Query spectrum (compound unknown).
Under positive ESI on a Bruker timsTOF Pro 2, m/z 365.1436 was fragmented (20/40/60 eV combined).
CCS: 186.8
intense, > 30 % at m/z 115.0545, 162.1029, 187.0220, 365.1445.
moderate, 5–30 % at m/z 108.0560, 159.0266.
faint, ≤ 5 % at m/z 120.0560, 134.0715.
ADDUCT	[M+H]+
NEUTRAL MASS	364.1358
FRAGMENTS	187.0220 C11H7OS+, 162.1029 C9H12N3+, 159.0266 C10H7S+, 108.0560 C5H6N3+
FORMULA	C20H20N4OS
RDBE	13
GROUPS	amide, aniline nitrogen, benzene ring, pyrrolidine, thiophene
SMILES	O=C(NCC1CCCN1c1cccnn1)c1cscc1-c1ccccc1
